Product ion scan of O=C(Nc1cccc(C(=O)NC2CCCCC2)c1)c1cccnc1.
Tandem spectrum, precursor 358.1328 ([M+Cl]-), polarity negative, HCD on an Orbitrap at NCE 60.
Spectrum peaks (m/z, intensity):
92.0499 1.00
243.1129 0.89
322.1550 0.75
118.0292 0.29
41.9980 0.23
197.0710 0.08
121.0400 0.06
195.0561 0.04
273.0335 0.04
300.0447 0.03
232.0175 0.03
206.0388 0.03
